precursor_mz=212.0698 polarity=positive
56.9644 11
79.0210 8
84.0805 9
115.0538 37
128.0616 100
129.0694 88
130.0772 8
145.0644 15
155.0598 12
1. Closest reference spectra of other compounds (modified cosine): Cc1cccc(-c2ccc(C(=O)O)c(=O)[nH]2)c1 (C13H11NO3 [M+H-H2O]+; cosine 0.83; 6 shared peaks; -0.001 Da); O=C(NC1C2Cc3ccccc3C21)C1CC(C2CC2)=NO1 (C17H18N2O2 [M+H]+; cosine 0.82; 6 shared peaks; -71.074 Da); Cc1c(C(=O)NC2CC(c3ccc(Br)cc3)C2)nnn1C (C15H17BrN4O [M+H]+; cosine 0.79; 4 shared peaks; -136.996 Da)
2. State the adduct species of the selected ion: [M+H-H2O]+
3. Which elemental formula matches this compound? C13H11NO3
4. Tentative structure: Cc1[nH]c(=O)c(C(=O)O)cc1-c1ccccc1
5. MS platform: Orbitrap ID-X
6. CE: 60% (normalized)
